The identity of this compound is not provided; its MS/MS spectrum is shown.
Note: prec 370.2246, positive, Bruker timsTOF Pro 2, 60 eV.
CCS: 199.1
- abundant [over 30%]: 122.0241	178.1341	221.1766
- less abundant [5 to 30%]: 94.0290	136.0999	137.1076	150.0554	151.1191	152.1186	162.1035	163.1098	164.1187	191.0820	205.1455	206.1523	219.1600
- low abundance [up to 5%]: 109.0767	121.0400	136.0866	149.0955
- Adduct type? [M+H]+
- Formula: C20H27N5O2
- Putative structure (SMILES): CCOc1ncccc1C(=O)N1CCN(c2cc(C)nc(C(C)C)n2)CC1
